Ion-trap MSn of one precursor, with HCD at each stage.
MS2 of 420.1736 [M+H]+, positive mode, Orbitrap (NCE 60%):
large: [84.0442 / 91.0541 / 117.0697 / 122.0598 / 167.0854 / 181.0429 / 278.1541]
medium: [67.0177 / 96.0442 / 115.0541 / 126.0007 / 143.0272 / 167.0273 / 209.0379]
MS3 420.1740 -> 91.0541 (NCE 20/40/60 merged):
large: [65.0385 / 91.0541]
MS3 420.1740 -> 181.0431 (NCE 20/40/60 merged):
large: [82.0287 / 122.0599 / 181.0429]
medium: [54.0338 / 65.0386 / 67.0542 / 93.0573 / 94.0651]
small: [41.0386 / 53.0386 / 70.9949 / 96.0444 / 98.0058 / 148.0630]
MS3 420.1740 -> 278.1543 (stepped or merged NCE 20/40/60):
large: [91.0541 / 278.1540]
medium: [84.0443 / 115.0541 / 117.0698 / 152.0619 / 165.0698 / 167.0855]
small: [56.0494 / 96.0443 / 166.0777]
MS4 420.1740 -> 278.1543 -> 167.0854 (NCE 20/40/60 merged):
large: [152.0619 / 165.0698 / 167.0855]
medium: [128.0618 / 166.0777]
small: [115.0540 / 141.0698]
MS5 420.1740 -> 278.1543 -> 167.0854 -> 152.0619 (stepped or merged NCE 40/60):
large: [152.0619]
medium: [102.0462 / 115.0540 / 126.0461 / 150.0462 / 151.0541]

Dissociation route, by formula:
C24H26N3O2S+ -(C17H19N3O2S)-> C7H7+
C24H26N3O2S+ -(C16H17NO)-> C8H9N2OS+
C24H26N3O2S+ -(C5H6N2OS)-> C19H20NO+ -(C6H9NO)-> C13H11+ -(CH3)-> C12H8+
Q: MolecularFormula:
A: C24H25N3O2S
Q: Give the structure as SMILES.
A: Cc1cnc2n(c1=O)C(CC(=O)NCCC(c1ccccc1)c1ccccc1)CS2
